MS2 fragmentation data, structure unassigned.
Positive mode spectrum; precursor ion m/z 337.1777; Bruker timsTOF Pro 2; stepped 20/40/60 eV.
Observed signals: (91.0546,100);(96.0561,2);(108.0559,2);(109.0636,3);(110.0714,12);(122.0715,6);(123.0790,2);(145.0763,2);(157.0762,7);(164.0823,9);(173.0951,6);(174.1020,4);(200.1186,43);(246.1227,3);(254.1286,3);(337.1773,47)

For [M+H]+ the neutral molecule weighs 337.1777 - 1.0073 = 336.1704.
Elemental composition C18H20N6O (+1.7 ppm, RDBE 12), picked from 41 formulas within 10 ppm.
Observed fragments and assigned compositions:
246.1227 C11H14N6O+, loss of C7H7
200.1186 C12H14N3+, loss of C6H7N3O
174.1020 C10H12N3+, loss of C8H9N3O
164.0823 C8H10N3O+, loss of C10H11N3
157.0762 C10H9N2+, loss of C8H12N4O
122.0715 C6H8N3+, loss of C12H13N3O
110.0714 C5H8N3+, loss of C13H13N3O
91.0546 C7H7+, loss of C11H14N6O; benzyl/tropylium
Product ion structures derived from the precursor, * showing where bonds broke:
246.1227 *n1cc(NC2CCN(c3cnn(C)c3)C2=O)cn1
200.1186 *CC(*)Nc1cnn(Cc2ccccc2)c1
174.1020 *Nc1cnn(Cc2ccccc2)c1
164.0823 *C1CCN(c2cnn(C)c2)C1=O
What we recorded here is 3-[(1-benzyl-1H-pyrazol-4-yl)amino]-1-(1-methyl-1H-pyrazol-4-yl)pyrrolidin-2-one, with formula C18H20N6O and SMILES Cn1cc(N2CCC(Nc3cnn(Cc4ccccc4)c3)C2=O)cn1.
FYI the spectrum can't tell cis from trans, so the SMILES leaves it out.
